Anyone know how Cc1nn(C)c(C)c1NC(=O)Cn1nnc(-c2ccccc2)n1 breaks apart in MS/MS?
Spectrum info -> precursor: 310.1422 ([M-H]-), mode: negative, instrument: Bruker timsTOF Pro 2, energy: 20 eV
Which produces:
77.0425	4
102.0351	90
104.0516	13
117.0460	4
145.0525	100	C7H5N4-
159.0691	57	C8H7N4-
